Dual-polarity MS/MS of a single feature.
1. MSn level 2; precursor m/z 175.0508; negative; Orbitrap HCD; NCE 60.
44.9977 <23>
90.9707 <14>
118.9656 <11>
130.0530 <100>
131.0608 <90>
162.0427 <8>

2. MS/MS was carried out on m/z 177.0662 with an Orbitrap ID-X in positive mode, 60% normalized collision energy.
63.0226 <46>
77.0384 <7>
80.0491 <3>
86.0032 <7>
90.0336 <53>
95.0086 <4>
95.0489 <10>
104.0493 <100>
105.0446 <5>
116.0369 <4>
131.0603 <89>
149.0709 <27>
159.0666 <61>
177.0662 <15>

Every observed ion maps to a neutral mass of 176.0581 from 175.0508 as [M-H]-, 176.0589 from 177.0662 as [M+H]+.
{"formula": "C9H8N2O2", "fragments": "from the [M-H]- precursor, 162.0427 C8H6N2O2-; 131.0608 C8H7N2-; 130.0530 C8H6N2-; 44.9977 CHO2-", "smiles": "C(=O)(O)c1cccc2[nH]c(C)nc12"}
